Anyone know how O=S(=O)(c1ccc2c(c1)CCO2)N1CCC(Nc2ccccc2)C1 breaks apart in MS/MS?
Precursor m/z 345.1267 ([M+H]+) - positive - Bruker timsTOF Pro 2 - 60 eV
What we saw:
m/z 119.0495 (100); m/z 91.0546 (96); m/z 118.0655 (35); m/z 135.0443 (32); m/z 130.0655 (21); m/z 120.0812 (19); m/z 77.0390 (13); m/z 132.0803 (10); m/z 94.0657 (9); m/z 107.0494 (8); m/z 106.0656 (8); m/z 93.0579 (7)
